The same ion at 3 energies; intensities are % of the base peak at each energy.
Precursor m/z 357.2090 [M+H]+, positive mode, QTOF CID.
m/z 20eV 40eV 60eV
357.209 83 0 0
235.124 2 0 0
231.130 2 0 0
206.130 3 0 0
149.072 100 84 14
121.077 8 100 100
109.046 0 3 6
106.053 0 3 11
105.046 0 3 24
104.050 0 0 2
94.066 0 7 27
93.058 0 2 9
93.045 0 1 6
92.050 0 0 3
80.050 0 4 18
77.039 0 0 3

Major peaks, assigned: 149.072 C8H9N2O+, 106.053 C6H6N2+
Proposed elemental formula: C20H25FN4O
Which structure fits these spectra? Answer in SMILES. Cn1ncc(C(=O)N2CCCN(Cc3ccc(F)cc3)CC2)c1C1CC1
